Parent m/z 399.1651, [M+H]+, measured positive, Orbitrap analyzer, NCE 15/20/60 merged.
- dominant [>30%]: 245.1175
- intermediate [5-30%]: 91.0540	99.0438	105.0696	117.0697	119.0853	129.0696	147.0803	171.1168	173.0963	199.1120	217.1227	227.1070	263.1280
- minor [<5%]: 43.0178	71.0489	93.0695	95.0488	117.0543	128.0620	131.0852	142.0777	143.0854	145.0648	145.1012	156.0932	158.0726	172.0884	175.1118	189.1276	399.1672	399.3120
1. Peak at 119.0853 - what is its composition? C9H11+
2. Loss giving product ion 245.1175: C4H10O6
3. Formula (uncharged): C19H26O9
4. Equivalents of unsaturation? 7
5. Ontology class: Prenol lipids / Sesquiterpenoids
6. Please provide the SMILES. C=C(COC(=O)C(O)C(O)CO)C12OC1C1(C)C(=CC2=O)C(O)C(O)CC1C
